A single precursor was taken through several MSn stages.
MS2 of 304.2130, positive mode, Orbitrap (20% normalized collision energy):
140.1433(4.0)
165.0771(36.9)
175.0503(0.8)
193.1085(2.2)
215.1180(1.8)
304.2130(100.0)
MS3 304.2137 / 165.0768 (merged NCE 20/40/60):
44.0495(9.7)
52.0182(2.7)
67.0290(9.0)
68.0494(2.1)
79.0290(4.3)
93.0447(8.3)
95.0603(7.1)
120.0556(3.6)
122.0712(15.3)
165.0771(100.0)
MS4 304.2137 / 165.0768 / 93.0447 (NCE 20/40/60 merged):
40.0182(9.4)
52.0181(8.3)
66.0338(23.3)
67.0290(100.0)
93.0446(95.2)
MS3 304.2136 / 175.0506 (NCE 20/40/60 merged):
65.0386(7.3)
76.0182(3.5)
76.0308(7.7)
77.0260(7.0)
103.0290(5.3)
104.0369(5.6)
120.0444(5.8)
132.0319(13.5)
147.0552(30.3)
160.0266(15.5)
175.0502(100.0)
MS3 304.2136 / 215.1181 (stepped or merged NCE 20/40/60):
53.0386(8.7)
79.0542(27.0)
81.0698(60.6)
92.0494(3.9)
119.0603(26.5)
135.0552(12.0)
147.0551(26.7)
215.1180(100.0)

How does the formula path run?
C16H26N5O+, minus C9H17N gives C7H9N4O+
adduct: [M+H]+
formula: C16H25N5O
smiles: NC(=O)c1cc(N2CCN(CC3CCCCC3)CC2)ncn1
